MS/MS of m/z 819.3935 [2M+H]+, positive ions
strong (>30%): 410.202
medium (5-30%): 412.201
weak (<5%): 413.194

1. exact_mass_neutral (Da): 409.1936
2. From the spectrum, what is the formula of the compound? C22H27N5OS
3. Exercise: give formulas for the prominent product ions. 410.202 C22H28N5OS+
4. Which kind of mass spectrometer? Bruker timsTOF Pro 2
5. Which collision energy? 20 eV
6. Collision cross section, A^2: 276.9
